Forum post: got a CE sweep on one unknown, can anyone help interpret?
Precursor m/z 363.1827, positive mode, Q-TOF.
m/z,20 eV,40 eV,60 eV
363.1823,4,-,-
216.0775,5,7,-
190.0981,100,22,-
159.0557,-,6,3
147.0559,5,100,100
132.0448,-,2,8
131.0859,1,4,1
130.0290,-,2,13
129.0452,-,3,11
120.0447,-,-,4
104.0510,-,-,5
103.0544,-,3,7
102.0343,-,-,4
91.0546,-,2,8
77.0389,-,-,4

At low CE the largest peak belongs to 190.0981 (C10H12N3O+); by high CE, 147.0559 (C8H7N2O+) is largest.
Adduct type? [M+H]+. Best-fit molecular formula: C21H22N4O2. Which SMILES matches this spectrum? CN(Cc1nc2ccccc2c(=O)[nH]1)C(=O)NCC1(c2ccccc2)CC1.
